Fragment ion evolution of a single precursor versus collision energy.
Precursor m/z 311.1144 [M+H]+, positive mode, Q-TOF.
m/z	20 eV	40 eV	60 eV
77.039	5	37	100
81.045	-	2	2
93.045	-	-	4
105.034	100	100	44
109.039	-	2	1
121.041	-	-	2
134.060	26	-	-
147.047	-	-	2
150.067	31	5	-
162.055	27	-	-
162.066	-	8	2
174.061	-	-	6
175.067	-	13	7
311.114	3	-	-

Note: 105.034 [C7H5O+] is the top peak at low CE, replaced by 77.039 [C6H5+] once the energy is high.
fragments	162.055 C9H8NO2+; 150.067 C7H8N3O+; 134.060 C8H8NO+; 105.034 C7H5O+; 77.039 C6H5+
formula	C16H14N4O3
smiles	Cc1noc2ncc(NC(=O)CNC(=O)c3ccccc3)cc12
